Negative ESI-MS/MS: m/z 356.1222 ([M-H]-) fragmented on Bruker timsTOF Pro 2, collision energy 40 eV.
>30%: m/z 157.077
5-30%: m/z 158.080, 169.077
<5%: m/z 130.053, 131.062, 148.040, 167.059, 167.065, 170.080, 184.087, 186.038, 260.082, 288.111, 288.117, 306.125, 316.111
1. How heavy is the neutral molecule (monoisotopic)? 357.1289
2. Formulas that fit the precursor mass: C19H17F2N3O2 (+1.7 ppm), C18H22ClF2NO2 (-3.5 ppm), C11H18F3N5O5 (+9.7 ppm); 78 CHNOPSFCl formulas within 10 ppm
3. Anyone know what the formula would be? C19H17F2N3O2
4. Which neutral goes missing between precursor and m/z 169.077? C8H7F2NO2
5. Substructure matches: amide, benzene ring, pyrrolidine, imidazole
6. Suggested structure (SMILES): O=C(c1cccc(OC(F)F)c1)N1CCCC1c1nc2ccccc2[nH]1
7. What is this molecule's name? 2-{1-[3-(difluoromethoxy)benzoyl]pyrrolidin-2-yl}-1H-1,3-benzodiazole
